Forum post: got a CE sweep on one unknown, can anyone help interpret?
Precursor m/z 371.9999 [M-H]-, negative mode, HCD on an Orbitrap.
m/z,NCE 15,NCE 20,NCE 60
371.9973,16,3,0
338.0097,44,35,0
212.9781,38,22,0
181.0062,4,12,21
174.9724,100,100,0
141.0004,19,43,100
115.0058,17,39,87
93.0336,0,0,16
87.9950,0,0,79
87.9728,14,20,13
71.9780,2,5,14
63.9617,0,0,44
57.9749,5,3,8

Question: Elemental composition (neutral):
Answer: C12H12ClN5O3S2
Question: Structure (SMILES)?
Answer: Cn1ncc(Cl)c1C(=O)NC(=S)NNS(=O)(=O)c1ccccc1
